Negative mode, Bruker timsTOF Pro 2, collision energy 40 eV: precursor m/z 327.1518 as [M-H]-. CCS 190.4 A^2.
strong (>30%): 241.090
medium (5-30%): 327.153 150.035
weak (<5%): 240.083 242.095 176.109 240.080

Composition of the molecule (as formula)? C19H21FN2O2
Resolved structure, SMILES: C1CN(Cc2ccc(C(=O)Nc3ccc(C)c(F)c3)cc2)CCO1
